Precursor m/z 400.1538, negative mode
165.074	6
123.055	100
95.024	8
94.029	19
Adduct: [M+Cl]-
Formula: C20H23N5O2
Smiles: CC(=O)NCc1cc(OC2CCN(Cc3cccc4cn[nH]c34)C2)ccn1
Instrument: Bruker timsTOF Pro 2
Collision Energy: 60 eV
Ccs: 196.3
